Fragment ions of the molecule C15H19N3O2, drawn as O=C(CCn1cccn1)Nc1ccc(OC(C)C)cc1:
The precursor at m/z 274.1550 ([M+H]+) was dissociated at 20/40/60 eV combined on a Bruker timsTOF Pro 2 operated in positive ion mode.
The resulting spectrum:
mass/charge | abundance
:-: | :-:
69.045 | 11
93.034 | 8
108.045 | 9
110.060 | 26
122.061 | 22
123.056 | 66
136.077 | 5
146.061 | 20
164.071 | 43
188.108 | 6
206.118 | 100
274.155 | 5
Collision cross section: 170.6
